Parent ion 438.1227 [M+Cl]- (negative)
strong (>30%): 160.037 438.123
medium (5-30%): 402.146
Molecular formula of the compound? C18H24F3N3O2S. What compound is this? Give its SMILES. O=C(NCC1(N2CCSCC2)CCOCC1)Nc1cccc(C(F)(F)F)c1. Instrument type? Orbitrap ID-X. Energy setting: merged NCE 20/30/60.
